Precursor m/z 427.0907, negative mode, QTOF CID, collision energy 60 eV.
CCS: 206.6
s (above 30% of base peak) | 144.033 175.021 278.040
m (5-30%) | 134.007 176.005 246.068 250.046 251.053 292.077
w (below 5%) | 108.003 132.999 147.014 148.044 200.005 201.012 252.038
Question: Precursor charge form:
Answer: [M-H]-
Question: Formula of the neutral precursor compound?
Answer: C20H20N4O3S2
Question: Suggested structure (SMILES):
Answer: O=C(Nc1nc(-c2ccccn2)cs1)c1cccc(S(=O)(=O)N2CCCCC2)c1
Question: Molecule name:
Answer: 3-(piperidine-1-sulfonyl)-N-[4-(pyridin-2-yl)-1,3-thiazol-2-yl]benzamide
